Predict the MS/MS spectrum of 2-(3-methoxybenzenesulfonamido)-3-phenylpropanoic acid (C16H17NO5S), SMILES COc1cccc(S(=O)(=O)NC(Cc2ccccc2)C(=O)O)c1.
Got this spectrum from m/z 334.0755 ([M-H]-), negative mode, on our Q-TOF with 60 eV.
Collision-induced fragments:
m/e|rel. int.
92.027|100
107.050|92
107.038|61
171.000|48
108.023|24
63.963|23
171.010|19
186.023|15
123.045|7
122.060|4
CCS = 174.1
